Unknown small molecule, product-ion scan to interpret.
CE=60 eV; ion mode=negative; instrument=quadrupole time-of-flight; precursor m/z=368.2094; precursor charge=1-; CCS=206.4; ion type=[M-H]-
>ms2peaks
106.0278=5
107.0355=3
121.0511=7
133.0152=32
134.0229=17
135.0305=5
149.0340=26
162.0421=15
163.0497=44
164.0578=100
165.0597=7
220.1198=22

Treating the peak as [M-H]- leaves a neutral of 368.2094 + 1.0073 = 369.2167 Da.
10 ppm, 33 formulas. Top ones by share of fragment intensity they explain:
C20H27N5O2 +0.5 ppm, 100%
C17H28FN5O3 -2.6 ppm, 100%
C18H26F3N5 +7.2 ppm, 100%
No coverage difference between C20H27N5O2 and C18H26F3N5 was observed; formula = C20H27N5O2 (+0.5 ppm, RDBE 10).
Breaking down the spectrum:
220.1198 C10H14N5O-, loss of C10H12O
164.0578 C6H6N5O-, loss of C14H20O
162.0421 C6H4N5O-, loss of C14H22O
135.0305 C5H3N4O-, loss of C15H23NO
133.0152 C5HN4O-, loss of C15H25NO
Substructure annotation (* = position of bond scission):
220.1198 *N(C)c1nc2c(cnn2C(C)(C)C)c(=O)[nH]1
164.0578 *N(C)c1nc2c(cnn2*)c(=O)[nH]1
162.0421 *N(C)c1nc2c(cnn2*)c(=O)[nH]1
135.0305 *c1nc2c(cnn2*)c(=O)[nH]1
Best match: 1-tert-butyl-6-[(1-methoxy-3-phenylpropan-2-yl)(methyl)amino]-1H,4H,5H-pyrazolo[3,4-d]pyrimidin-4-one (C20H27N5O2), SMILES COCC(Cc1ccccc1)N(C)c1nc2c(cnn2C(C)(C)C)c(=O)[nH]1
Stereo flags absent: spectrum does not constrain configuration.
